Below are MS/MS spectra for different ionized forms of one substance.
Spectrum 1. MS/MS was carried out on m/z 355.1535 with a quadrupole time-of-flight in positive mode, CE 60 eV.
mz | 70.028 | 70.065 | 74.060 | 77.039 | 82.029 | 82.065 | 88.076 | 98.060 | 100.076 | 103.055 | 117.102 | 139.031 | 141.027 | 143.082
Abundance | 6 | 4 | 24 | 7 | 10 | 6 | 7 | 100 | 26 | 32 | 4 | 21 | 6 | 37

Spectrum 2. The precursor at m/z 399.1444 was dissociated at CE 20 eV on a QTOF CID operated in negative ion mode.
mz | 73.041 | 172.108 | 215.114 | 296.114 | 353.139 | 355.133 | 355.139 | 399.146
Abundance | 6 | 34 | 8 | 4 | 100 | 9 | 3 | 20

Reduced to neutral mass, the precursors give 354.1462 from 355.1535 as [M+H]+; 354.1462 from 399.1444 as [M+HCOO]-.
FORMULA	C16H23ClN4O3
FRAGMENTS	from the [M+H]+ precursor, 143.082 C6H11N2O2+; 103.055 C8H7+; 100.076 C5H10NO+; 98.060 C5H8NO+; 74.060 C3H8NO+
SMILES	CNC(=O)NCC1CN(C(=O)NCCc2cccc(Cl)c2)CCO1
NAME	N-[2-(3-chlorophenyl)ethyl]-2-{[(methylcarbamoyl)amino]methyl}morpholine-4-carboxamide
